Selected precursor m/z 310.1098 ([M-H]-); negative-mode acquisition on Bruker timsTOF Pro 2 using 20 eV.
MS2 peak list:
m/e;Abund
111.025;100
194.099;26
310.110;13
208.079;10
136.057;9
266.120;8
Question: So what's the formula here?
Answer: C15H18FNO5
Question: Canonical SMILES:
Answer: CC(Oc1cccc(F)c1)C(=O)N1CCOCC1CC(=O)O
